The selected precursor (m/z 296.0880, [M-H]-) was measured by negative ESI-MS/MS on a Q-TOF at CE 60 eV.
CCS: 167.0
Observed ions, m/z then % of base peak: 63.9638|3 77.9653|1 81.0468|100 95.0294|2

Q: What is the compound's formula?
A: C13H16FN3O2S
Q: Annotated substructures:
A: sulfonamide; benzene ring; imidazole; aryl fluoride
Q: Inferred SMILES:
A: Cc1nccn1CCCNS(=O)(=O)c1ccccc1F
